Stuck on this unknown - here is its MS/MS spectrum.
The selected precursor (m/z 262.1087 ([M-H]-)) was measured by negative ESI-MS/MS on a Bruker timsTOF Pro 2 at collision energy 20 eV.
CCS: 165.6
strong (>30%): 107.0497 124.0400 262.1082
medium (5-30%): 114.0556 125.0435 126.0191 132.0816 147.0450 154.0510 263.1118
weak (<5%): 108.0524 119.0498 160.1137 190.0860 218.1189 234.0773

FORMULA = C14H17NO4
SMILES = Cc1ccccc1OCC(=O)NC1(C(=O)O)CCC1
